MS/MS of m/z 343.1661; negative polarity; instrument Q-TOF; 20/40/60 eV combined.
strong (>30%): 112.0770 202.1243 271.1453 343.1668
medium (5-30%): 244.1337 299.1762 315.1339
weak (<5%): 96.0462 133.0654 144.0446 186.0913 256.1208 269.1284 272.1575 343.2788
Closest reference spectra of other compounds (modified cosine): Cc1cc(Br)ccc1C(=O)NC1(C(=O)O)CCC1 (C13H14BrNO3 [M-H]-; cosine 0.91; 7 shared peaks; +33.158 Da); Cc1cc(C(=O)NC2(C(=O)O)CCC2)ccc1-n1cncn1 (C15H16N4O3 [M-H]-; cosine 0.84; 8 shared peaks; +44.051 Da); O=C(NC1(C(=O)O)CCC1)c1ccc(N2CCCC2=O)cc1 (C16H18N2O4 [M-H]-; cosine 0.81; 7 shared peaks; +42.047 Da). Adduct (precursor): [M-H]-. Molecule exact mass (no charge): 344.1736. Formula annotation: C19H24N2O4. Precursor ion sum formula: C19H23N2O4-. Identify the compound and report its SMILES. O=C(NC1(C(=O)O)CCC1)c1ccc(CNC(=O)C2CCCC2)cc1.
